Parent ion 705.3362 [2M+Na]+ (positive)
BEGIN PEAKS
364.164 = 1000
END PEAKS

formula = C19H23N3O3
instrument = Bruker timsTOF Pro 2
collision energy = 40 eV
ccs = 251.1
